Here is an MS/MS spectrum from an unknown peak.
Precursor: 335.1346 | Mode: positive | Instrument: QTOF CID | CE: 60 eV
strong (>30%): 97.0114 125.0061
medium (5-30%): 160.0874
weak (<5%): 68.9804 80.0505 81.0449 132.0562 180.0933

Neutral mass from [M+H]+: 335.1346 - 1.0073 = 334.1273 Da.
For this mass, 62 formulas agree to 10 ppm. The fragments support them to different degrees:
C13H20F2N4O2S -0.5 ppm, 100%
C18H23ClN2S +0.8 ppm, 100%
C16H19FN4OS +2.9 ppm, 100%
C16H22N4S2 -3.8 ppm, 100%
C19H18N4S +6.3 ppm, 100%
The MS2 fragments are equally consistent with C16H19FN4OS and with C16H22N4S2; C16H19FN4OS is the formula (+2.9 ppm, RDBE 9).
Sub-formulas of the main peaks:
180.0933 C9H11FN3+, loss of C7H9NOS
160.0874 C9H10N3+, loss of C7H10FNOS
125.0061 C6H5OS+, loss of C10H15FN4
Cleaved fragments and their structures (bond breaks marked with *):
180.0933 *CC1CC(F)CN1c1cccnn1
160.0874 *CC1CC(*)CN1c1cccnn1
125.0061 *C(=O)c1cscc1C
Answer: N-{[(2S,4S)-4-fluoro-1-(pyridazin-3-yl)pyrrolidin-2-yl]methyl}-N,4-dimethylthiophene-3-carboxamide; C16H19FN4OS; Cc1cscc1C(=O)N(C)CC1CC(F)CN1c1cccnn1
